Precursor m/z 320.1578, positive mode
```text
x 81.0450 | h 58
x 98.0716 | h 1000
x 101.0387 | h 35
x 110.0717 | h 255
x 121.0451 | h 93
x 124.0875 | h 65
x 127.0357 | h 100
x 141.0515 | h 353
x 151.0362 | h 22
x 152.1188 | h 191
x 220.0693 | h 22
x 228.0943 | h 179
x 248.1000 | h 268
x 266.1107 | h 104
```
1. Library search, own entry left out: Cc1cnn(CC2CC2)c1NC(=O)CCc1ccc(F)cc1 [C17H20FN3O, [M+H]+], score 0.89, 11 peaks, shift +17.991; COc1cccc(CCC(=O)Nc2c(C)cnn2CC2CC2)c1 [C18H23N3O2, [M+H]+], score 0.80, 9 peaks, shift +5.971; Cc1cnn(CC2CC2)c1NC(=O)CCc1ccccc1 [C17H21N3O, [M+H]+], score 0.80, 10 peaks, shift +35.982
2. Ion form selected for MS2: [M+H]+
3. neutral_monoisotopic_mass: 319.1496
4. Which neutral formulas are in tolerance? C17H19F2N3O (+2.8 ppm), C9H18FN9O3 (-3.6 ppm), C7H17F4N9O (+4.1 ppm), C16H21N3O4 (-8.4 ppm), C12H22FN5O2S (+8.5 ppm); 30 CHNOPSFCl formulas within 10 ppm
5. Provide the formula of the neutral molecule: C17H19F2N3O
6. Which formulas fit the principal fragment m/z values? 266.1107 C13H14F2N3O+; 248.1000 C13H12F2N3+; 141.0515 C8H7F2+; 110.0717 C5H8N3+; 98.0716 C4H8N3+
7. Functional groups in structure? amide; benzene ring; pyrazole; aryl fluoride
8. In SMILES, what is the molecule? Cc1cnn(CC2CC2)c1NC(=O)CCc1cc(F)ccc1F
9. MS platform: Bruker timsTOF Pro 2
10. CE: 40 eV
11. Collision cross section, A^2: 172.2
